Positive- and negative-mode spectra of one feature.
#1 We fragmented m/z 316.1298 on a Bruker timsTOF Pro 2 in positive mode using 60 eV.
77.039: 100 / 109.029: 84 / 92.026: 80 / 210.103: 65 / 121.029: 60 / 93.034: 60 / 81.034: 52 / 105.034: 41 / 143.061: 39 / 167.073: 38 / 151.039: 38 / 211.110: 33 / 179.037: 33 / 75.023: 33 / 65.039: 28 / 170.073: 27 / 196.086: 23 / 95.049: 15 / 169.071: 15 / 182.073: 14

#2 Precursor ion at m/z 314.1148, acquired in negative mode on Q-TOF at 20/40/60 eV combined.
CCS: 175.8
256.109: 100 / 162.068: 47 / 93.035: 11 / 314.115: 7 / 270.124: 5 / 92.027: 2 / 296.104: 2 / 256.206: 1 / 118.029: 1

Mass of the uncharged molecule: 315.1225 from 316.1298 as [M+H]+, 315.1221 from 314.1148 as [M-H]-.
Deduce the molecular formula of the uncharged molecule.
C16H17N3O4
Which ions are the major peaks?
from the [M-H]- precursor, 270.124 C15H16N3O2-, 256.109 C14H14N3O2-, 162.068 C8H8N3O-, 93.035 C6H5O-
Top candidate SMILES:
C1CC1c1n[nH]c(NC(=O)c2cccc(OCC(=O)O)c2)c1C
